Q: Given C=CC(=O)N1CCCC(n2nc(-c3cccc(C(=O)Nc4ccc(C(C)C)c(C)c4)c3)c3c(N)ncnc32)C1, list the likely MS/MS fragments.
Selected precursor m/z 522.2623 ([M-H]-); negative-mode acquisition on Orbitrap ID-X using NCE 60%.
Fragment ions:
(140.0505,4) = C10H6N-
(168.0566,2)
(183.0673,38) = C10H7N4-
(208.0625,5) = C11H6N5-
(209.0702,6) = C11H7N5-
(210.0780,100) = C11H8N5-
(293.1511,3) = C16H17N6-
(347.1609,5) = C19H19N6O-
(358.1656,78)
(383.1608,3) = C22H19N6O-
(385.1766,16) = C22H21N6O-
